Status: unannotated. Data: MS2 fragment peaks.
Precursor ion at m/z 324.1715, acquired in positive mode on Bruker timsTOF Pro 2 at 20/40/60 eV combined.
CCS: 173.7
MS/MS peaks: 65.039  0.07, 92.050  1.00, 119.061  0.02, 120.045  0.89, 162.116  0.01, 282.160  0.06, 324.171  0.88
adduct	[M+H]+
formula	C19H21N3O2
name	1-[3-methyl-5-(2-methylpyridine-3-carbonyl)-2,3,4,5-tetrahydro-1H-1,5-benzodiazepin-1-yl]ethan-1-one
smiles	CC(=O)N1CC(C)CN(C(=O)c2cccnc2C)c2ccccc21
